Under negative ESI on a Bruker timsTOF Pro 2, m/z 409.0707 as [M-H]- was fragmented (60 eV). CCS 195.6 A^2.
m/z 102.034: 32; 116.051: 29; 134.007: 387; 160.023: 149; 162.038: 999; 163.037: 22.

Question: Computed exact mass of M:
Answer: 410.0770
Question: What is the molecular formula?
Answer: C18H19FN2O4S2
Question: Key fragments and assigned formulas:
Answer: 162.038 C9H8NS-, 160.023 C9H6NS-, 134.007 C7H4NS-
Question: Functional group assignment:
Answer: methoxy; sulfonamide; benzene ring; thiazole; aryl fluoride
Question: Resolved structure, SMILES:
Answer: COc1cc(F)c(S(=O)(=O)NCC(C)c2nc3ccccc3s2)cc1OC
